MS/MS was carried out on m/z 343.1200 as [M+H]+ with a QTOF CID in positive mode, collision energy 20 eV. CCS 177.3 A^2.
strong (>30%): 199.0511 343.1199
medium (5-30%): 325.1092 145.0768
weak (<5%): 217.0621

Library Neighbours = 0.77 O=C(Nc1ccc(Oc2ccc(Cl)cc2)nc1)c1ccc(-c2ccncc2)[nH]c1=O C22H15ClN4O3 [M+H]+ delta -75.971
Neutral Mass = 342.1117
Formula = C20H14N4O2
Fragments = 325.1092 C20H13N4O+; 199.0511 C11H7N2O2+; 145.0768 C9H9N2+
Neutral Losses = H2O (water) to 325.1092
Smiles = c1ccc(NC(=O)c2ccc(-c3ccccn3)[nH]c2=O)c2ncccc12
